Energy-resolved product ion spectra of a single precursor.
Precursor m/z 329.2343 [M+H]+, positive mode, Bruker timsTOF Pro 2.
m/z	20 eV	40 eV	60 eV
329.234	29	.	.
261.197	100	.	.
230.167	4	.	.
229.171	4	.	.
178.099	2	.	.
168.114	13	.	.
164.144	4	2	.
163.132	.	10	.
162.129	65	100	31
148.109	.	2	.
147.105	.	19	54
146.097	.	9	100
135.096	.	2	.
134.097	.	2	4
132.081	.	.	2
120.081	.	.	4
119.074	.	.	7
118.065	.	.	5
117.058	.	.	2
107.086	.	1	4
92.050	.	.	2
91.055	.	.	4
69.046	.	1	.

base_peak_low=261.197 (C16H25N2O+); base_peak_high=146.097 (C10H12N+)
Top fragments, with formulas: 261.197 C16H25N2O+; 168.114 C8H14N3O+; 162.129 C11H16N+; 147.105 C10H13N+; 146.097 C10H12N+. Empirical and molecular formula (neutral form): C19H28N4O. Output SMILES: CCc1nc(C(C)C)ccc1CN1CC(OC)CC1c1ncc[nH]1. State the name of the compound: 2-ethyl-3-{[(4R)-2-(1H-imidazol-2-yl)-4-methoxypyrrolidin-1-yl]methyl}-6-(propan-2-yl)pyridine.
